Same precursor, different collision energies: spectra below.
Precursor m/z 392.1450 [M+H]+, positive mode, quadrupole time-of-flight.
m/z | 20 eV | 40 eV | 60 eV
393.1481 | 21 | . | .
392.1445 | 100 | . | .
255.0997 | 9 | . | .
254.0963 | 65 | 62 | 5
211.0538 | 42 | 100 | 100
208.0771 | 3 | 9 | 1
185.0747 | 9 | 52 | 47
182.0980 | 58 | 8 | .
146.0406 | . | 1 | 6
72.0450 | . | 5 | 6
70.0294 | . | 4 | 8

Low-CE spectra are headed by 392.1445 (C19H23FN3O3S+); high-CE spectra are headed by 211.0538 (C9H11N2O2S+).
1. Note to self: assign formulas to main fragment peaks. 211.0538 C9H11N2O2S+, 185.0747 C8H13N2OS+, 182.0980 C10H13FNO+
2. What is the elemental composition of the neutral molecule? C19H22FN3O3S
3. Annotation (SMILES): C(=O)(Nc1ncc(C2CCOCC2)s1)N1CCOCC1c1ccc(F)cc1
